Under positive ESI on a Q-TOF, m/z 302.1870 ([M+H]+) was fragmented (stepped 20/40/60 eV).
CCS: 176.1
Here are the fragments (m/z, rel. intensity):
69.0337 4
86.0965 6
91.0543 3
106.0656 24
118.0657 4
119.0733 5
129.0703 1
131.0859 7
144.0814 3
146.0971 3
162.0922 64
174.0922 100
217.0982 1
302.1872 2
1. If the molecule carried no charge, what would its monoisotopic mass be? 301.1790
2. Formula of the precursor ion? C17H24N3O2+
3. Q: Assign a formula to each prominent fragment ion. 174.0922 C11H12NO+; 162.0922 C10H12NO+; 131.0859 C10H11+; 106.0656 C7H8N+; 86.0965 C5H12N+
4. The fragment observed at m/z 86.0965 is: C5H12N+
5. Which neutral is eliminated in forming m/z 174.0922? C6H12N2O
6. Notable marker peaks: 91.0543 = benzyl/tropylium
7. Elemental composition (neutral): C17H23N3O2
8. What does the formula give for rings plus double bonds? 8
9. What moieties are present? lactam, urea, benzene ring
10. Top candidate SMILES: N(C(=O)NCc1ccc(N2CCCC2=O)cc1)C1CCCC1
